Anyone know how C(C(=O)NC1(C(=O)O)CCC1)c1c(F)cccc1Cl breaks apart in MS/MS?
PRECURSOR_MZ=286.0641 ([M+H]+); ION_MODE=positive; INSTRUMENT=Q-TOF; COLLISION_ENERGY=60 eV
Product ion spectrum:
# ProductMz,Int.
143.007,100
116.991,9
108.038,11
107.030,20
CCS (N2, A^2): 155.6
